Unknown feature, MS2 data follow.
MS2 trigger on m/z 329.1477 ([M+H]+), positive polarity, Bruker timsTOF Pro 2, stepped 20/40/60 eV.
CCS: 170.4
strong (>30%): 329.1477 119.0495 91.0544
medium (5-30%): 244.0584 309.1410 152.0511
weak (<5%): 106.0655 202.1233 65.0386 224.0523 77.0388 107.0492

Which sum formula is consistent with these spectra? C16H19F3N2O2
Enter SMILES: O=C(CC(F)(F)F)NCc1cccc(C(=O)N2CCCCC2)c1
Name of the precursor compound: 3,3,3-trifluoro-N-{[3-(piperidine-1-carbonyl)phenyl]methyl}propanamide
